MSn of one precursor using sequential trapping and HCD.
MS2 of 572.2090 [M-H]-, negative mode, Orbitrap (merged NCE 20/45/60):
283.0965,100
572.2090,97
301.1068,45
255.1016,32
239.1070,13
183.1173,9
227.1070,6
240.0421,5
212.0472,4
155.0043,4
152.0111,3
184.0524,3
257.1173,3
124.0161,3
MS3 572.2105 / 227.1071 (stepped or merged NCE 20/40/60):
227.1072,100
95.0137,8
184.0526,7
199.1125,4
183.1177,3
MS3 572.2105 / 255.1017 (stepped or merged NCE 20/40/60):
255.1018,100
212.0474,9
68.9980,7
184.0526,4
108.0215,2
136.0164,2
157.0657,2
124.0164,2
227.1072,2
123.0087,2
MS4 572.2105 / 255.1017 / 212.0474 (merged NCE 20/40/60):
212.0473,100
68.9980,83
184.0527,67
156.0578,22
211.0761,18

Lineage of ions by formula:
C33H34NO6S-, minus C18H19NO4S gives C15H15O2-
C33H34NO6S-, minus C17H19NO3S gives C16H15O3-, minus C3H7 gives C13H8O3-
Q: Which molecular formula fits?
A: C33H35NO6S
Q: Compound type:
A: Anilides
Q: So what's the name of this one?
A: TW-37
Q: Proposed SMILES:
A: CC(C)c1ccccc1Cc1cc(C(=O)Nc2ccc(S(=O)(=O)c3ccccc3C(C)(C)C)cc2)c(O)c(O)c1O
